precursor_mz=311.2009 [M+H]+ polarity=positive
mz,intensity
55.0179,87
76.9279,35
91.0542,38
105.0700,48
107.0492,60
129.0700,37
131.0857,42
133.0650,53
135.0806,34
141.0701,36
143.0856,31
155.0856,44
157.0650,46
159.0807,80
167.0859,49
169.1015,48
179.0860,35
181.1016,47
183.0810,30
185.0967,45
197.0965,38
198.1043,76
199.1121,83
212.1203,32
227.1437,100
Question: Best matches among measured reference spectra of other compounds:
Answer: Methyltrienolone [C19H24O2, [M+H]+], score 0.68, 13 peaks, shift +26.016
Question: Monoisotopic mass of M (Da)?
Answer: 310.1933
Question: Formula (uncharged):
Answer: C21H26O2
Question: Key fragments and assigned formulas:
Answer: 227.1437 C16H19O+; 199.1121 C14H15O+; 55.0179 C3H3O+
Question: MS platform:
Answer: Orbitrap ID-X
Question: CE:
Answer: NCE 60
